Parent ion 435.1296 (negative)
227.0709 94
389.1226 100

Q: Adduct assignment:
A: [M+HCOO]-
Q: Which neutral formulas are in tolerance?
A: C20H22O8 (-0.2 ppm), C14H23N4O7P (+2.5 ppm), C15H31ClO5S2 (+3.2 ppm), C15H32Cl2N2OS2 (-4.9 ppm); 76 CHNOPSFCl formulas within 5 ppm
Q: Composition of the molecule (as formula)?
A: C20H22O8
Q: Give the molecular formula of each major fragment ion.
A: 389.1226 C20H21O8-; 227.0709 C14H11O3-
Q: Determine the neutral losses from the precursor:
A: CH2O2 (formic acid from the adduct) to 389.1226
Q: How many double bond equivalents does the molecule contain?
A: 10
Q: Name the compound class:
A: Stilbene glycosides
Q: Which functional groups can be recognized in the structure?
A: phenol, alcohol, glycoside, benzene ring
Q: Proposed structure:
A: OCC1OC(Oc2cc(O)cc(C=Cc3ccc(O)cc3)c2)C(O)C(O)C1O
Q: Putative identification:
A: Resveratrol 3-Glucoside
Q: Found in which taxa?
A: Vitis vinifera, Picea sitchensis, Picea obovata and 45 more
Q: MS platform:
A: Orbitrap ID-X
Q: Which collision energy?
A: NCE 15%
